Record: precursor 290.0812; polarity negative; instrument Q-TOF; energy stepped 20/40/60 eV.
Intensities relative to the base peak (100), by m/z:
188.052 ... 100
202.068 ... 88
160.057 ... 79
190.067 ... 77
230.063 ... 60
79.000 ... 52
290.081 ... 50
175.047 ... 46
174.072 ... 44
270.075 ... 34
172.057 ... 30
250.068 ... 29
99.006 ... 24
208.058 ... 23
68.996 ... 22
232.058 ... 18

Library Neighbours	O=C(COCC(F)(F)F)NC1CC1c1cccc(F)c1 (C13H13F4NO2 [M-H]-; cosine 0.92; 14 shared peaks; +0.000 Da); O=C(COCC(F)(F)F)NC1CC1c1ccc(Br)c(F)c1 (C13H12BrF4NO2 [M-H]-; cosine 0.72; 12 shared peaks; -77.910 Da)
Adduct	[M-H]-
Formula	C13H13F4NO2
Smiles	O=C(COCC(F)(F)F)NC1CC1c1ccc(F)cc1
Name	N-[(1R,2S)-2-(4-fluorophenyl)cyclopropyl]-2-(2,2,2-trifluoroethoxy)acetamide
